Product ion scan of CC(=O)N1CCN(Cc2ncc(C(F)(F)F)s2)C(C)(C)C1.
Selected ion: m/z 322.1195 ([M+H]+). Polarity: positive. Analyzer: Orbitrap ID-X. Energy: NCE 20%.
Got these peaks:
Intense (30-100%): 140.1068; 169.1333; 251.0457; 322.1191
Moderate (5-30%): 86.0599
